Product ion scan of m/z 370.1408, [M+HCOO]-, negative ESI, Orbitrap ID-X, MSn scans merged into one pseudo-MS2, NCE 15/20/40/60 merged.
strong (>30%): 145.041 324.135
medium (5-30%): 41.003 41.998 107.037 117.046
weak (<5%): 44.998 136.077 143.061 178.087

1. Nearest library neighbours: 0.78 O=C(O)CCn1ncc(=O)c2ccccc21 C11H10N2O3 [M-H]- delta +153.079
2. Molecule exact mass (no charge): 325.1426
3. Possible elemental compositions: C18H19N3O3 (-0.1 ppm), C14H23F3NO2P (+2.3 ppm), C13H22F3N3OS (-3.0 ppm), C13H28ClN3S2 (+3.9 ppm), C11H16FN9O2 (+4.6 ppm); 18 CHNOPSFCl formulas within 5 ppm
4. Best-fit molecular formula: C18H19N3O3
5. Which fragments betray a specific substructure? 41.998 = cyanate
6. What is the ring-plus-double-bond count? 11
7. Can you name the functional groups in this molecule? amide; lactam; aniline nitrogen; benzene ring
8. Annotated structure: CCOc1ccc(NC(=O)CC2Nc3ccccc3NC2=O)cc1
